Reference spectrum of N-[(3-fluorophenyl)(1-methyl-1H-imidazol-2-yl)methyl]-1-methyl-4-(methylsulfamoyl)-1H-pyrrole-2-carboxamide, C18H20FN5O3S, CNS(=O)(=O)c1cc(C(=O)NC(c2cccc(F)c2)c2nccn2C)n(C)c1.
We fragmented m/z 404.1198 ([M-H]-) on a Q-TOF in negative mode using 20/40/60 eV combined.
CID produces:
M/Z,I
404.1202,100
173.0395,43
120.0260,41
230.0734,16
144.0121,8
100.0191,7
215.0501,5
80.0502,5
93.9972,5
141.9961,4
63.9632,3
64.9706,3
